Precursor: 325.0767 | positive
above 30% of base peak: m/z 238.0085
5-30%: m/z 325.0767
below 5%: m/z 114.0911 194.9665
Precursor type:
[M+H]+
Which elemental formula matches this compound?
C15H17ClN2O2S
What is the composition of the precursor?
C15H18ClN2O2S+
MS2 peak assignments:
238.0085 C11H9ClNOS+; 194.9665 C9H4ClOS+
Characteristic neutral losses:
C4H9NO (morpholine) to 238.0085
Substructures:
amide; tertiary amine; benzene ring; morpholine; thiophene; aryl chloride
Report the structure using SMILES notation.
O=C(NCCN1CCOCC1)c1sc2ccccc2c1Cl
Name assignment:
3-chloro-N-[2-(morpholin-4-yl)ethyl]-1-benzothiophene-2-carboxamide
MS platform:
Orbitrap ID-X
CE:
30% (normalized)
